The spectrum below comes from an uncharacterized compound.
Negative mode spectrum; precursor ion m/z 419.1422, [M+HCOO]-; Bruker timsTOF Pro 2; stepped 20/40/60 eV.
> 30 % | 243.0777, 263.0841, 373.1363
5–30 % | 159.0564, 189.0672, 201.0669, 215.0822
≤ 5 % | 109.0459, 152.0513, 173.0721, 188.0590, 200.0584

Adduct [M+HCOO]- -> M = 419.1422 - 44.9982 = 374.1440 Da
Mass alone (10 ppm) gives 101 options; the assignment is C20H20F2N2O3, error -0.5 ppm, RDBE 11.
Diagnostic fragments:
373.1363 C20H19F2N2O3-, loss of formic acid from the adduct (CH2O2)
263.0841 C13H12FN2O3-, loss of C8H9FO2
243.0777 C13H11N2O3-, loss of C8H10F2O2
215.0822 C12H11N2O2-, loss of C9H10F2O3
201.0669 C11H9N2O2-, loss of C10H12F2O3
189.0672 C10H9N2O2-, loss of C11H12F2O3
188.0590 C10H8N2O2-, loss of C11H13F2O3
159.0564 C9H7N2O-, loss of C12H14F2O4
109.0459 C7H6F-, loss of C14H15FN2O5
Annotated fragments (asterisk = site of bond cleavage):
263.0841 *C1(O)CCN(C(=O)c2cc(NC(C)=O)ccc2F)C1
243.0777 *c1ccc(NC(C)=O)cc1C(=O)N1CCC(*)(O)C1
109.0459 *Cc1ccc(F)cc1
Assigned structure CC(=O)Nc1ccc(F)c(C(=O)N2CCC(O)(Cc3ccc(F)cc3)C2)c1; molecular formula C20H20F2N2O3.
